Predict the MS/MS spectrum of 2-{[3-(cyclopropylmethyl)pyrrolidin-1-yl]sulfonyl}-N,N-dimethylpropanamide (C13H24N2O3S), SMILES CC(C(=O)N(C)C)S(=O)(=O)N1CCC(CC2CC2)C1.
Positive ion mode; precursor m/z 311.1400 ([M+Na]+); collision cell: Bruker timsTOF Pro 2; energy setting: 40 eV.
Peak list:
[209.031, 9]
[178.038, 10]
[175.047, 8]
[160.052, 8]
[136.052, 8]
[134.057, 6]
[124.074, 7]
[123.066, 100]
[120.088, 4]
[106.067, 7]
[100.078, 6]
[70.065, 18]
Ion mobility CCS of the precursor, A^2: 178.4
